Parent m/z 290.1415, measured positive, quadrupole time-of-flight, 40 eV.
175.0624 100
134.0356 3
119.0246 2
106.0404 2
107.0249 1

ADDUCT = [M+H]+
CANDIDATE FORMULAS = C14H16FN5O (+1.2 ppm), C13H20FNO5 (+5.8 ppm), C7H21FN5O4P (+9.4 ppm); 22 CHNOPSFCl formulas within 10 ppm
FORMULA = C14H16FN5O
GROUPS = urea; pyridine
NAME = 3-cyclopropyl-3-fluoro-N-{2-methyl-[1,2,4]triazolo[1,5-a]pyridin-6-yl}azetidine-1-carboxamide
SMILES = Cc1nc2ccc(NC(=O)N3CC(F)(C4CC4)C3)cn2n1
